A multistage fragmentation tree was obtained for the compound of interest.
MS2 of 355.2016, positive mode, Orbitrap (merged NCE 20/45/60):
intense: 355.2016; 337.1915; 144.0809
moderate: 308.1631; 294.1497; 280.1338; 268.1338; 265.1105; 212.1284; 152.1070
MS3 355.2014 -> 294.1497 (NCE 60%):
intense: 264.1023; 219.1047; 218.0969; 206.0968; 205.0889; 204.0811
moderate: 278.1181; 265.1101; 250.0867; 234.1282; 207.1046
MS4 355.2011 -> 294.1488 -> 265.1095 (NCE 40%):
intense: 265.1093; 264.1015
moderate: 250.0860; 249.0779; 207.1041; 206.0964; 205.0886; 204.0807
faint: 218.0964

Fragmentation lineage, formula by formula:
C21H27N2O3+ -(C2H7NO)-> C19H20NO2+ -(C2H5)-> C17H15NO2+
{"adduct": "[M+H]+", "formula": "C21H26N2O3", "class": "Eburnan-type alkaloids", "np_class": "Alkaloids > Tryptophan alkaloids > Aspidosperma-Iboga hybrid type (Vinca alkaloids)", "smiles": "CCC12CCCN3CCc4c(n(c5ccccc45)C(O)(C(=O)OC)C1)C32", "name": "vincamine"}
